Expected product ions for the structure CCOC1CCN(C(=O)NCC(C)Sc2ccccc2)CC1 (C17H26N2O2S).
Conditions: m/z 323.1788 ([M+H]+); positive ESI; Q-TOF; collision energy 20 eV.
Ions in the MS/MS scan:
strong (>30%): 84.082 128.071 130.123 151.058 156.102 213.160
medium (5-30%): 112.112 149.042 323.179
